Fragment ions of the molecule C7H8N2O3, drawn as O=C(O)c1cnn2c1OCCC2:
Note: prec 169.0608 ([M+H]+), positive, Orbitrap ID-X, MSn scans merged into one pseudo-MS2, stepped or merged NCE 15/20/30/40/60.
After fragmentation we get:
BIG PEAKS (over 30%): 169.0607 [C7H9N2O3+] | MID-SIZE PEAKS (5 to 30%): 69.0445 [C3H5N2+] 97.0395 [C4H5N2O+] 111.0187 [C4H3N2O2+] 125.0708 [C6H9N2O+] | SMALL PEAKS (up to 5%): 42.0338 43.0177 [C2H3O+] 68.0129 70.0285 109.0147 141.0293 [C5H5N2O3+]
